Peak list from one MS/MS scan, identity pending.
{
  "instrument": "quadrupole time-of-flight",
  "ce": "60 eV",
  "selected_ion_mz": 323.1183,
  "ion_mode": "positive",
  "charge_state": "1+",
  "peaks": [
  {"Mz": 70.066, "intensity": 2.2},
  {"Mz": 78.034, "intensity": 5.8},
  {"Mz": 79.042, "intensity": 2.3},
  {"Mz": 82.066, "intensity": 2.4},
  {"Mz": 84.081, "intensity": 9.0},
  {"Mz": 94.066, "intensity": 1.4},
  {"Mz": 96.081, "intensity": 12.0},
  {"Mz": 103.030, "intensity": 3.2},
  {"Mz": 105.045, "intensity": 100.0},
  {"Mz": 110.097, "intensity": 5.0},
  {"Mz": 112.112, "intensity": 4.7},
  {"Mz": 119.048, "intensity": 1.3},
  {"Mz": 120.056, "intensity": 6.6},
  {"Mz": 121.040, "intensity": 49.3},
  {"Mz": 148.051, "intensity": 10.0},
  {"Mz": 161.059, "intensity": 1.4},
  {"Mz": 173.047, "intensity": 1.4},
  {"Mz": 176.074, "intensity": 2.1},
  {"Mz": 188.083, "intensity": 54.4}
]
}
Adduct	[M+H]+
Neutral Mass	322.1100
Precursor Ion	C14H19N4O3S+
Fragments	188.083 C10H10N3O+; 148.051 C7H6N3O+; 121.040 C6H5N2O+; 105.045 C6H5N2+; 96.081 C6H10N+
Formula	C14H18N4O3S
Rdbe	8
Groups	sulfonamide; pyridine
Smiles	CC(C)C(c1nc(-c2ccncc2)no1)N1CCCS1(=O)=O
Name	2-{2-methyl-1-[3-(pyridin-4-yl)-1,2,4-oxadiazol-5-yl]propyl}-1lambda6,2-thiazolidine-1,1-dione
